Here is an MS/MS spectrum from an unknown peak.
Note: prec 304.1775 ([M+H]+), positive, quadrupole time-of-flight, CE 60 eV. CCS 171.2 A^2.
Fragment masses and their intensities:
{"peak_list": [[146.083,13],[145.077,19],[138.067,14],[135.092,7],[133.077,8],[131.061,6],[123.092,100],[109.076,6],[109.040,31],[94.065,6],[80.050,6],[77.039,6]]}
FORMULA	C15H21N5O2
SMILES	COc1ccnc(NC2CCOC2c2c(C)nn(C)c2C)n1
